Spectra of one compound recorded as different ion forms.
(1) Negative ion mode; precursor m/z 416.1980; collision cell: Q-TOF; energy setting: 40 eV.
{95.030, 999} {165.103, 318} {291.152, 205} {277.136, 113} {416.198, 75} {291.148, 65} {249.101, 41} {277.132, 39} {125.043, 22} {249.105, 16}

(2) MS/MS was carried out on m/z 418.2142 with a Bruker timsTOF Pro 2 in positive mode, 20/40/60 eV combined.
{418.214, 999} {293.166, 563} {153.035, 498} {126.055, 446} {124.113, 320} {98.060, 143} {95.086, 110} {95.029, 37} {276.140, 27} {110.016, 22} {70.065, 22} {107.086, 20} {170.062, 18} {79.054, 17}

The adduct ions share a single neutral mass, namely 417.2053 from 416.1980 as [M-H]-, 417.2069 from 418.2142 as [M+H]+.
Determine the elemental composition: C22H28FN3O4. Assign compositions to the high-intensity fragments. from the [M-H]- precursor, 291.152 C16H20FN2O2-; 277.136 C15H18FN2O2-; 165.103 C9H13N2O-; 95.030 C6H4F-. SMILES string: c1c(F)ccc(OC)c1C(=O)NC1CN(C(=O)CC2CCNC2=O)CCC12CCC2.
